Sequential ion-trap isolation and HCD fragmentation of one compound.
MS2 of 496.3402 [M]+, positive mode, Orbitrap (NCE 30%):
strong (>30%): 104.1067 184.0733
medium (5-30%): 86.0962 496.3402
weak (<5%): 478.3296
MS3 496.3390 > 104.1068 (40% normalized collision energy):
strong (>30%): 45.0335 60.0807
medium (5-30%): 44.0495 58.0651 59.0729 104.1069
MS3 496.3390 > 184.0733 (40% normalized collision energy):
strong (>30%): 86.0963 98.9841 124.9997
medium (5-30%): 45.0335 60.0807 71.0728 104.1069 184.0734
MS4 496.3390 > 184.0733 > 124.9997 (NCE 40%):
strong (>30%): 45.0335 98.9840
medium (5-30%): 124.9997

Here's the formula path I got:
C24H51NO7P+ -(C19H37O6P)-> C5H14NO+
C24H51NO7P+ -(C19H36O3)-> C5H15NO4P+ -(C3H9N)-> C2H6O4P+
1. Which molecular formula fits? C24H51NO7P+
2. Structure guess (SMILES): CCCCCCCCCCCCCCCC(=O)OCC(O)COP(=O)(O)OCC[N+](C)(C)C
